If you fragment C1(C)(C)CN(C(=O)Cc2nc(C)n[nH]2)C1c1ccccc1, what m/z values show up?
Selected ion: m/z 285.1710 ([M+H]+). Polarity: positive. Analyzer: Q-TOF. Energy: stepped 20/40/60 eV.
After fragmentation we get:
big peaks, 30-100%: 96.056 124.051 153.078
mid-size peaks, 5-30%: 105.071
small peaks, 0-5%: 145.102 285.172
